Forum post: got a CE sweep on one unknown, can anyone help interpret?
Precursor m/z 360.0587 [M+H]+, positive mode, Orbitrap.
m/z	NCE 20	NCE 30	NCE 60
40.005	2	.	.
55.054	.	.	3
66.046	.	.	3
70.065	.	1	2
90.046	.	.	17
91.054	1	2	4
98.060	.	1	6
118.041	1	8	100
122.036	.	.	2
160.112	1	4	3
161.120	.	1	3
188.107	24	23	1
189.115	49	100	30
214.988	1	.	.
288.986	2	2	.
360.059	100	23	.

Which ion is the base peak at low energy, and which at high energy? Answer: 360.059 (C18H19BrNO2+) and 118.041 (C8H6O+), respectively.
Q: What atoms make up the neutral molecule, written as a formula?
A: C18H18BrNO2
Q: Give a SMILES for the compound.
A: O=C(c1ccc(COc2ccc(Br)cc2)cc1)N1CCCC1
Q: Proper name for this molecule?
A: 1-{4-[(4-bromophenoxy)methyl]benzoyl}pyrrolidine
